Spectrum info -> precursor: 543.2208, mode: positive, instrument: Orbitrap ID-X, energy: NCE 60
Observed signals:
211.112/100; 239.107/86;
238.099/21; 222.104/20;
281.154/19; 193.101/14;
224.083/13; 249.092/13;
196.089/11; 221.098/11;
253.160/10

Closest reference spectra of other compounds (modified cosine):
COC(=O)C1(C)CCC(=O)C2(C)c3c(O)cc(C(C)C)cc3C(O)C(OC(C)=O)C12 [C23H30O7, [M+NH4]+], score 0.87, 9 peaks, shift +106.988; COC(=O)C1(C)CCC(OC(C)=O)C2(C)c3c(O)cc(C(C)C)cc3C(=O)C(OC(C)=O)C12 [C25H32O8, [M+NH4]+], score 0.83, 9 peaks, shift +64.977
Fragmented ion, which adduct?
[M+Na]+
Neutral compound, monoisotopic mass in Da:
520.2308
Give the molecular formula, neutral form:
C27H36O10
Formula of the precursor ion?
C27H36NaO10+
Identify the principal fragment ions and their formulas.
239.107 C16H15O2+; 238.099 C16H14O2+; 224.083 C15H12O2+; 222.104 C16H14O+; 211.112 C15H15O+; 196.089 C14H12O+
Assign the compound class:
Lipids and lipid-like molecules > Steroids and steroid derivatives > Hydroxysteroids
Q: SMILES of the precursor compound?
COC(=O)C1(C)C(OC(C)=O)CC(OC(C)=O)C2(C)c3c(O)cc(C(C)C)cc3C(O)C(OC(C)=O)C12
